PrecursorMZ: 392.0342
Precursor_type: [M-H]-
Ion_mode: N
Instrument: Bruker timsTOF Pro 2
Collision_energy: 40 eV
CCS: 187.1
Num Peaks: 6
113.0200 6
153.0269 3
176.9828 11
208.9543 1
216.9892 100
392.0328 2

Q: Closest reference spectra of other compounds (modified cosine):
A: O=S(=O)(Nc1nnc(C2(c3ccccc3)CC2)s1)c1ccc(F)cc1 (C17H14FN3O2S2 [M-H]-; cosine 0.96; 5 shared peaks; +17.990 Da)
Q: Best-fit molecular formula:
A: C17H13F2N3O2S2
Q: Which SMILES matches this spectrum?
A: O=S(=O)(Nc1nnc(C2(c3ccccc3)CC2)s1)c1ccc(F)c(F)c1
